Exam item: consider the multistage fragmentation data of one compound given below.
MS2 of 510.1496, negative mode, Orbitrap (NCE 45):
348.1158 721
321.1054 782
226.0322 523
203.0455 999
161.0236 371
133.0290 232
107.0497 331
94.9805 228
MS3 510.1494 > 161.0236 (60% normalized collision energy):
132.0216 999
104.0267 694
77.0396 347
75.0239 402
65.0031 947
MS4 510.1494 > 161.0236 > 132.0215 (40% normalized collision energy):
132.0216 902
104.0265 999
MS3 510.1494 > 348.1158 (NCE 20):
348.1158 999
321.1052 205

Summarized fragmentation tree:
C29H24N3O4S- -(C20H19N3OS)-> C9H5O3- -(CHO)-> C8H4O2-
1. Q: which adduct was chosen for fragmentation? [M-H]-
2. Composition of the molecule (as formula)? C29H25N3O4S
3. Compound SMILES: N1(C(=O)c2ccccc2C)CCc2cc(-c3nc(NC(=O)Cc4ccc5c(c4)OCO5)sc3C)ccc21
